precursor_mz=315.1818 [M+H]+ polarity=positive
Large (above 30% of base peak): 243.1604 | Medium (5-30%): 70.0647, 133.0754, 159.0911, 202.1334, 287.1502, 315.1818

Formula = C17H22N4O2
Fragments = 287.1502 C15H19N4O2+, 243.1604 C14H19N4+, 202.1334 C12H16N3+
Neutral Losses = C2H4 (ethylene) to 287.1502
Rdbe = 9
Groups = carbamate, benzene ring, piperazine, pyrazole
Smiles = CCOC(=O)N1CCN(c2cc(C)nn2-c2ccccc2)CC1
Instrument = Orbitrap ID-X
Collision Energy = NCE 45%
